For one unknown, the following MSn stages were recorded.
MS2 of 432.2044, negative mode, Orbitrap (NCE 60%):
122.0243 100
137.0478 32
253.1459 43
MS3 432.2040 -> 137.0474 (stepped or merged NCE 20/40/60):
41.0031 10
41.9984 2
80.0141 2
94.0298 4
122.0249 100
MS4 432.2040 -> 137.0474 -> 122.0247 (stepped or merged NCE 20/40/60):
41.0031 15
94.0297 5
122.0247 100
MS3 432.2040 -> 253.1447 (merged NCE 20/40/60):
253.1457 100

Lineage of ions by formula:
C24H26N5O3- -(C9H9NO3)-> C15H17N4-
Adduct	[M-H]-
Formula	C24H27N5O3
Smiles	N(C(=O)Nc1cccc(-c2ccc(N3CCCCC3)nn2)c1)c1ccc(OC)cc1OC
Name	3-(2,4-DIMETHOXYPHENYL)-1-{3-[6-(PIPERIDIN-1-YL)PYRIDAZIN-3-YL]PHENYL}UREA
